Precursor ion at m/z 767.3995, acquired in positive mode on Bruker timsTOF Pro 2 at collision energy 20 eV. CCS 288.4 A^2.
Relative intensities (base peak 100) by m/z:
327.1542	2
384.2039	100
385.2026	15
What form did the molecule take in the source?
[2M+H]+
Anyone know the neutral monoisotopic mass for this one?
383.1957
Q: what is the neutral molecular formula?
C20H25N5O3
Top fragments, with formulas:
384.2039 C20H26N5O3+
Structural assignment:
COc1ccc(C(=O)Nc2c[nH]nc2C2CCCN(C(=O)NC3CC3)C2)cc1
